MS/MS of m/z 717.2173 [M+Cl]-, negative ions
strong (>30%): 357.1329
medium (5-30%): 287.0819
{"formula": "C32H42O16", "precursor_ion": "C32H42ClO16-", "smiles": "COc1cc(C2OCC3C(c4ccc(OC5OC(CO)C(O)C(O)C5O)c(OC)c4)OCC23)ccc1OC1OC(CO)C(O)C(O)C1O", "name": "Pinoresinol diglucoside", "instrument": "Orbitrap ID-X", "collision_energy": "NCE 30"}
